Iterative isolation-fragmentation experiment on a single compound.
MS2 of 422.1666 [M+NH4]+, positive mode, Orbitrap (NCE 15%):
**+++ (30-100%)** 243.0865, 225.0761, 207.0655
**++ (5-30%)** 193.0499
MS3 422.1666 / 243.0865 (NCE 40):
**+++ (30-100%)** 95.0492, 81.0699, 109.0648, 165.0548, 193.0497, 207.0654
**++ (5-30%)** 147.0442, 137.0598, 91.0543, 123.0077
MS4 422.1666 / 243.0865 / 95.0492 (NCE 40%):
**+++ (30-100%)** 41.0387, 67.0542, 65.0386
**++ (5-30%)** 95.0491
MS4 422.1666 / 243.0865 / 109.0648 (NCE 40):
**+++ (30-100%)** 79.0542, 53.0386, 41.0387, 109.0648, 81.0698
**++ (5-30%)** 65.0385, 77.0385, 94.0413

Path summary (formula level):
C17H28NO11+, minus C6H13NO5 gives C11H15O6+, minus C5H8O5 gives C6H7O+
C17H28NO11+, minus C6H13NO5 gives C11H15O6+, minus C4H6O5 gives C7H9O+
1. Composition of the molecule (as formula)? C17H24O11
2. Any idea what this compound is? Hastatoside
3. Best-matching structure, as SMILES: COC(=O)C1=COC(OC2OC(CO)C(O)C(O)C2O)C2C(C)CC(=O)C12O
